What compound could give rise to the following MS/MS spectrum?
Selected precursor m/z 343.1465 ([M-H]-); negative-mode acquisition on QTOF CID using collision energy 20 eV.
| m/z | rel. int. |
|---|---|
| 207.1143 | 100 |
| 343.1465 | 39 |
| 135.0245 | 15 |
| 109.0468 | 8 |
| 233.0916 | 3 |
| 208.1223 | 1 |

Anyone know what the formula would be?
C19H21FN2O3
Translate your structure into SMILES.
COc1ccc(C(=O)NCCNC(=O)Cc2ccc(F)cc2)c(C)c1
Annotated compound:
2-(4-fluorophenyl)-N-{2-[(4-methoxy-2-methylphenyl)formamido]ethyl}acetamide
